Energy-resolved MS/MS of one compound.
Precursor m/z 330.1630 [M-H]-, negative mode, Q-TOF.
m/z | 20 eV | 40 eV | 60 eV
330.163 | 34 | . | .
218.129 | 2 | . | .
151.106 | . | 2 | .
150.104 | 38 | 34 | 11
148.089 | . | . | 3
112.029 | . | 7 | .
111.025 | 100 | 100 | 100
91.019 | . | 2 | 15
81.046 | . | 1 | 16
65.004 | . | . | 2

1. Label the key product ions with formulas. 111.025 C6H4FO-, 91.019 C6H3O-, 81.046 C4H5N2-
2. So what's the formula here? C18H22FN3O2
3. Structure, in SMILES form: O=C(CCCOc1cccc(F)c1)N1CCCC(c2ccn[nH]2)C1
